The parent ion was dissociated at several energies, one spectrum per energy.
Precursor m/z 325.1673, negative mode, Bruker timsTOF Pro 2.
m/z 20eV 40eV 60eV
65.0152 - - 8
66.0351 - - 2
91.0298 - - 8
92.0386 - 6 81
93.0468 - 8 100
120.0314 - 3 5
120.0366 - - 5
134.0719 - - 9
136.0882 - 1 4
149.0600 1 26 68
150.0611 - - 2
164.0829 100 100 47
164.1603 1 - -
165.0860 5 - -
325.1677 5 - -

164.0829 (C8H10N3O-) rules the low-energy spectrum, and 93.0468 (C5H5N2-) rules the high-energy one.
1. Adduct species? [M-H]-
2. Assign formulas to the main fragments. 164.0829 C8H10N3O-; 93.0468 C5H5N2-; 92.0386 C5H4N2-
3. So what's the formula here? C18H22N4O2
4. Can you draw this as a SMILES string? CCc1ccccc1CNC(=O)Nc1ccnc(C(=O)N(C)C)c1
